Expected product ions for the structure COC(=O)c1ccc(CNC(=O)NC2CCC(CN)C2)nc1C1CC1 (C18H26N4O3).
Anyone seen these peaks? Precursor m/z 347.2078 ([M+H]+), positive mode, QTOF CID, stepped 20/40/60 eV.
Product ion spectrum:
233.093:100[C12H13N2O3+] 207.114:66[C11H15N2O2+] 130.066:54[C9H8N+] 131.073:46[C9H9N+] 347.208:25[C18H27N4O3+] 158.061:22[C10H8NO+] 175.063:15 190.087:14[C11H12NO2+]
CCS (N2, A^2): 189.6
